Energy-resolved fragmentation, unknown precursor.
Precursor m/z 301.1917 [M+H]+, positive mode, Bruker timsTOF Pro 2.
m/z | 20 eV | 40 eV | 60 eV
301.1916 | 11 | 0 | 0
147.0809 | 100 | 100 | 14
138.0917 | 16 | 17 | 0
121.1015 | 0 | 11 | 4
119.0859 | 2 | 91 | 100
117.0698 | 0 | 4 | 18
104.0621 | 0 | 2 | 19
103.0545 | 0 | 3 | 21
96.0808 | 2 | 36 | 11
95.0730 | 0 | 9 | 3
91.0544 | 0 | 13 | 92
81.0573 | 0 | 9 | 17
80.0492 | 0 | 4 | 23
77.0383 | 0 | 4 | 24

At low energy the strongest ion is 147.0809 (C10H11O+), but at high energy 119.0859 (C9H11+) outgrows it.
Formula	C18H24N2O2
Smiles	Cc1cc(C)c(C(=O)NC(C)Cc2c(C)noc2C)c(C)c1
